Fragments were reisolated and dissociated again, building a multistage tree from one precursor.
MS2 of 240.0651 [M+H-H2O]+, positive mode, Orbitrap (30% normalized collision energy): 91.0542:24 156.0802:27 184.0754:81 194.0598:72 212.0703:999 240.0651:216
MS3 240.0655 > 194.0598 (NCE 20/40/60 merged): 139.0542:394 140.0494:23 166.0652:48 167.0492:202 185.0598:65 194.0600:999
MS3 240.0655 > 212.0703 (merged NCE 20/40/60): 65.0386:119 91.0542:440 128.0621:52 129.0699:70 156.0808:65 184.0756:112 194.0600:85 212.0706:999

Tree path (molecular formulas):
C14H10NO3+ -(CH2O2)-> C13H8NO+
C14H10NO3+ -(CO)-> C13H10NO2+
1. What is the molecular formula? C14H11NO4
2. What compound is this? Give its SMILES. O=C(O)c1occc1CN1C(=O)Cc2ccccc21
